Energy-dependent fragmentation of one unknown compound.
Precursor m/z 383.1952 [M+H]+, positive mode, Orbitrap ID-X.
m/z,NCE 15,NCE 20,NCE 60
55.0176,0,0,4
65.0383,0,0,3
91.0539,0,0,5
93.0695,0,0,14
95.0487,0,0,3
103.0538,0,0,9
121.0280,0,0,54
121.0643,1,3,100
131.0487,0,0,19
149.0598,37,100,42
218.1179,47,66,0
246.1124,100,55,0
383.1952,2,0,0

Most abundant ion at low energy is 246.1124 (C14H16NO3+); at high energy it is 121.0643 (C8H9O+).
FRAGMENTS	246.1124 C14H16NO3+, 218.1179 C13H16NO2+, 149.0598 C9H9O2+, 131.0487 C9H7O+, 121.0643 C8H9O+, 121.0280 C7H5O2+, 93.0695 C7H9+
FORMULA	C22H26N2O4
SMILES	CCOc1ccccc1C(=O)N1CCCC1C(=O)NCCc1ccc(O)cc1
